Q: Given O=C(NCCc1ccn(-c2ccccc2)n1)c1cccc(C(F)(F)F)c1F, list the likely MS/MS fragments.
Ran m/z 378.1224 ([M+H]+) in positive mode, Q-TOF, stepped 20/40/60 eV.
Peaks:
mass = [171.0922,378.1233,191.0120,163.0172,91.0546,144.0812,118.0655,130.0654,77.0389,104.0502,117.0575,127.0548]
y = [100,91,57,22,7,7,6,5,5,4,4,3]
CCS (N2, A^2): 183.9
